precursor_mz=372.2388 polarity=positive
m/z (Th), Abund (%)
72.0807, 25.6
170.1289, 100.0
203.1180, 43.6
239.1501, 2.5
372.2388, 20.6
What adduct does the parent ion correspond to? [M+H]+. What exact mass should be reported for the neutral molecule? 371.2321. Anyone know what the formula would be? C20H29N5O2. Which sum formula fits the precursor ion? C20H30N5O2+. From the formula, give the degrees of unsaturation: 9. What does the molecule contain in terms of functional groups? tertiary amine; urea; benzene ring; piperidine. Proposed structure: O=C(NCCN1CCc2ccccc2C1)N1CCC(N2CCNC2=O)CC1. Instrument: Orbitrap ID-X. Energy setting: 20% (normalized).
